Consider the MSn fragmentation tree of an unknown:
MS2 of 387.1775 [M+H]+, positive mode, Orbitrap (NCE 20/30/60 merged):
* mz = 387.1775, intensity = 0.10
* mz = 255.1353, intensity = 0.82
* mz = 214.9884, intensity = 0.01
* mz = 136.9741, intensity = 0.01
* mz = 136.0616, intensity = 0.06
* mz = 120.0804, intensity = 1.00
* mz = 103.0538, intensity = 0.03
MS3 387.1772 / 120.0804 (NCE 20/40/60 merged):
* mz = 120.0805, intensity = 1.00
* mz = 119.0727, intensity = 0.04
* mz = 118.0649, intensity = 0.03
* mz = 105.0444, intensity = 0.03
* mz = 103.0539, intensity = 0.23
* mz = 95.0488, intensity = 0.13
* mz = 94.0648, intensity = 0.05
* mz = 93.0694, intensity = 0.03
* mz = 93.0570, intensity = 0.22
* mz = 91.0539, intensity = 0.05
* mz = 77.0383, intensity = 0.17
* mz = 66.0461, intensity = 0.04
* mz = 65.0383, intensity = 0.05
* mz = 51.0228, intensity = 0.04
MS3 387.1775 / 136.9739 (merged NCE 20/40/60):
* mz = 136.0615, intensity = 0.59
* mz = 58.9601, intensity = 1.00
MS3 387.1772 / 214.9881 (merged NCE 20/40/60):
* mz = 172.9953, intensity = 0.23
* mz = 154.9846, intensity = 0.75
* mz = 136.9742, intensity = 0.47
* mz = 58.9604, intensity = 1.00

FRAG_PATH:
C18H23N6O4+, minus C10H13N5O4 gives C8H10N+
{"formula": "C18H22N6O4", "class": "Purine nucleosides", "smiles": "Nc1ccc(CCNc2ncnc3c2ncn3C2OC(CO)C(O)C2O)cc1", "name": "APNEA"}
